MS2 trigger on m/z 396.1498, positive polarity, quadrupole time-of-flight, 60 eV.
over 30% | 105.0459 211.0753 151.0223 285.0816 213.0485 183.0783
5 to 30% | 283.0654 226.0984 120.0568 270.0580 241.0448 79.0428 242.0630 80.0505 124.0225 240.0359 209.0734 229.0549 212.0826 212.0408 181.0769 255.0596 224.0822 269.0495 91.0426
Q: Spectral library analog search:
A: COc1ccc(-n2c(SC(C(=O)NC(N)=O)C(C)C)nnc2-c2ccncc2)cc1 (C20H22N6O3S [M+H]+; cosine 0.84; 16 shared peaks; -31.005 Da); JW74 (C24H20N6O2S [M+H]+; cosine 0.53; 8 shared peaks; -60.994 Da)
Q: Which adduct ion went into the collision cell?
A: [M+H]+
Q: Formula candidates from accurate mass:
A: C18H28Cl2FNO3 (-1.3 ppm), C20H21N5O2S (+2.3 ppm), C11H22ClF4N7O2 (-8.7 ppm), C13H28Cl2FN3O5 (+8.9 ppm); 128 CHNOPSFCl formulas within 10 ppm
Q: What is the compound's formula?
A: C20H21N5O2S
Q: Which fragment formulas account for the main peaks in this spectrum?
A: 285.0816 C14H13N4OS+, 283.0654 C14H11N4OS+, 241.0448 C13H9N2OS+
Q: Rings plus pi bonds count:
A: 13
Q: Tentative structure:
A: n1ccc(-c2nnc(SC3CCCCNC3=O)n2-c2ccc(OC)cc2)cc1
